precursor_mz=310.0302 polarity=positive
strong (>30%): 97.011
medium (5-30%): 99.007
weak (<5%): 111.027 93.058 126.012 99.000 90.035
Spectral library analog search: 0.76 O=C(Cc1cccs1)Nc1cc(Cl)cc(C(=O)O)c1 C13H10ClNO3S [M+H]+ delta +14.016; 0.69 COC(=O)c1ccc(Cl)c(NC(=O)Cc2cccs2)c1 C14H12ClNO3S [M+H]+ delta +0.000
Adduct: [M+H]+
neutral_monoisotopic_mass: 309.0226
Formula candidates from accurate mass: C14H12ClNO3S (+0.9 ppm), C9H7ClF3N5O2 (-3.6 ppm), C11H16ClNO3S2 (-10.0 ppm); 74 CHNOPSFCl formulas within 10 ppm
Chemical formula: C14H12ClNO3S
Give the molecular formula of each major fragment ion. 126.012 C6H5ClN+; 111.027 C6H7S+; 97.011 C5H5S+; 93.058 C6H7N+
Compound: 2-chloro-5-[3-(thiophen-2-yl)propanamido]benzoic acid
Elucidated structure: c1(C(=O)O)cc(NC(=O)CCc2cccs2)ccc1Cl
MS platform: Bruker timsTOF Pro 2
Collision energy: 60 eV
CCS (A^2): 170.2
